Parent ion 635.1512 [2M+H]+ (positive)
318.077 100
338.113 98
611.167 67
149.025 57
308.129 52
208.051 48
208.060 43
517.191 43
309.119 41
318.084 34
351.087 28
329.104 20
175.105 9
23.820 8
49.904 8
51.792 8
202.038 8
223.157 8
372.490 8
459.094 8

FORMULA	C16H15NO4S
SMILES	O=C(O)c1cccc(C(=O)N2CCOC(c3ccsc3)C2)c1
INSTRUMENT	Bruker timsTOF Pro 2
COLLISION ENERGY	40 eV
CCS	236.8
